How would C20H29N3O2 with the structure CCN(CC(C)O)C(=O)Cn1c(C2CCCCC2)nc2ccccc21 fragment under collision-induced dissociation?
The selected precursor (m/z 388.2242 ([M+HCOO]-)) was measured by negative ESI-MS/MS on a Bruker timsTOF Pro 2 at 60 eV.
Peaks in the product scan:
131.0610[12]; 156.0687[6]; 197.1086[100]; 198.1159[95]; 199.1239[84]; 211.1257[7]; 213.1370[12]; 239.1187[19]
CCS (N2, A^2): 208.1
